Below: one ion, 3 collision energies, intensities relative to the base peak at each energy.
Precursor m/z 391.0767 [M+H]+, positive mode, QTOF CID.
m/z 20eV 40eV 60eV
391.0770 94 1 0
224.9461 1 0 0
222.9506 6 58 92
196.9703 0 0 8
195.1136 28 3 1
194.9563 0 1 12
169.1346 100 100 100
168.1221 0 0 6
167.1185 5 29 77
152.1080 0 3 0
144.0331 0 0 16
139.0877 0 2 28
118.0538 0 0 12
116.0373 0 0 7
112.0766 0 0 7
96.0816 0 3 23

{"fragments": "222.9506 C8H4BrN2O+; 195.1136 C10H15N2O2+; 194.9563 C7H4BrN2+; 169.1346 C9H17N2O+; 167.1185 C9H15N2O+; 144.0331 C8H4N2O+; 139.0877 C7H11N2O+; 118.0538 C7H6N2+", "formula": "C17H19BrN4O2", "smiles": "CN1CCC2(CCN(C(=O)c3c[nH]c4ncc(Br)cc34)CC2)C1=O"}
